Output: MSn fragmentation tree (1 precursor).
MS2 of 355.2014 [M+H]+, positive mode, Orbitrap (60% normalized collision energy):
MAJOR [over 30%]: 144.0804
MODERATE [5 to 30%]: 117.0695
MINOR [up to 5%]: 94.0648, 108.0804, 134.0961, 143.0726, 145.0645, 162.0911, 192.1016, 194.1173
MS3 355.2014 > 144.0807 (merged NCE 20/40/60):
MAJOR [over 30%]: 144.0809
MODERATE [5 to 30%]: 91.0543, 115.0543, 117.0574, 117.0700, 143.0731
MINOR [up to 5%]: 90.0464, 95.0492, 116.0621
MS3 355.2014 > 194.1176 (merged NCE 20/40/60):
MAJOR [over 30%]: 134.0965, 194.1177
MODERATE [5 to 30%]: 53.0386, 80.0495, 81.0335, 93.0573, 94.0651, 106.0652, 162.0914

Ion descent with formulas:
C21H27N2O3+ -(C11H17NO3)-> C10H10N+
C21H27N2O3+ -(C10H11NO)-> C11H16NO2+
Which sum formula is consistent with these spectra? C21H26N2O3. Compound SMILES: COC(=O)C1C(O)CCC2CN3CCc4c([nH]c5ccccc45)C3CC21. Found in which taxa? Catharanthus roseus, Rauvolfia serpentina, among others.
